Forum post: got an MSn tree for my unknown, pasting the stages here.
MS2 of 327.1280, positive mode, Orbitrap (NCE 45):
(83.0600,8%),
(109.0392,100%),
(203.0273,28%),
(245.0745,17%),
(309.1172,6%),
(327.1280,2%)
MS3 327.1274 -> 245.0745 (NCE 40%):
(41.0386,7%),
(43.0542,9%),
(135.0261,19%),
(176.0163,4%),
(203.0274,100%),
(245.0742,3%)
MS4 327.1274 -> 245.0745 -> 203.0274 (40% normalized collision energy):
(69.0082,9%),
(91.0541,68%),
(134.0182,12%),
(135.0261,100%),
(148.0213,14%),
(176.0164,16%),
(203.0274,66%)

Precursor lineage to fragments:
C17H19N4OS+ -(C4H6N2)-> C13H13N2OS+ -(C3H6)-> C10H7N2OS+
Adduct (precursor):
[M+H]+
Formula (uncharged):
C17H18N4OS
What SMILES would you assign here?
CC(C)c1ccc(-c2csc(NC(=O)c3ccnn3C)n2)cc1
